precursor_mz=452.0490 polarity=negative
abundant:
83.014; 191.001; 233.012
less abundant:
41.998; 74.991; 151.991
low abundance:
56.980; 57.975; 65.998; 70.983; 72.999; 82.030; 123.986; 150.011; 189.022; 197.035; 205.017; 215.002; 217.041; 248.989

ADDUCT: [M-H]-
FORMULA: C19H17ClFN3O5S
FRAGMENTS: 233.012 C11H6ClN2O2-; 83.014 C4H3O2-; 65.998 C3NO-; 56.980 C2HS-; 41.998 CNO-
DIAGNOSTIC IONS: 41.998 = cyanate
SMILES: Cc1onc(-c2c(F)cccc2Cl)c1C(=O)NC1C(=O)N2C1SC(C)(C)C2C(=O)O
NAME: Flucloxacillin
INSTRUMENT: Orbitrap ID-X
COLLISION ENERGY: NCE 60
